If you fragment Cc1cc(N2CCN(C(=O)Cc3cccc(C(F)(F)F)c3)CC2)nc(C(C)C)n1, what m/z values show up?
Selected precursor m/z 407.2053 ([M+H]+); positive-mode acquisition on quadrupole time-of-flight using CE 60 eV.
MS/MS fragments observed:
136.0974 / 429
150.1108 / 216
151.1203 / 172
152.1190 / 287
159.0421 / 640 = C8H6F3+
162.1030 / 170 = C9H12N3+
164.1188 / 325 = C9H14N3+
165.0514 / 162
165.1263 / 389
178.1343 / 999 = C10H16N3+
221.1767 / 195
256.0949 / 304 = C13H13F3NO+
